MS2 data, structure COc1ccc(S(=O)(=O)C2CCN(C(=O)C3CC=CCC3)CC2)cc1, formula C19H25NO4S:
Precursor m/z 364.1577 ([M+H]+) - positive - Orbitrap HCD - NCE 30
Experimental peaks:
[
81.0696 / 47 [C6H9+]
82.0649 / 2 [C5H8N+]
84.0805 / 11 [C5H10N+]
109.0646 / 4 [C7H9O+]
256.1000 / 100 [C12H18NO3S+]
364.1570 / 30 [C19H26NO4S+]
]
